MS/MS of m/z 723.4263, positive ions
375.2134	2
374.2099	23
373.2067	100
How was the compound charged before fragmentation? [2M+Na]+
Which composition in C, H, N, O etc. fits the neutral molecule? C17H29F3N2O2
double_bond_equivalents: 3
Instrument: Bruker timsTOF Pro 2
CE: 40 eV
Collision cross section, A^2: 263.9
